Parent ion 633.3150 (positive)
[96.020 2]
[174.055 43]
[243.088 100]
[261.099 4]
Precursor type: [2M+H]+. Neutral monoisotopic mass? 316.1535. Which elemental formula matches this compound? C16H20N4O3. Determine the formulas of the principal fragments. 261.099 C12H13N4O3+, 243.088 C12H11N4O2+, 174.055 C10H8NO2+. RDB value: 9. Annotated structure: n1cn(C(C)(C)C)nc1C(=O)Nc1cc(C(=O)O)c(C)cc1C. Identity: 5-(1-tert-butyl-1H-1,2,4-triazole-3-amido)-2,4-dimethylbenzoic acid. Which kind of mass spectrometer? Bruker timsTOF Pro 2. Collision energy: 60 eV. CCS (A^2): 267.6.
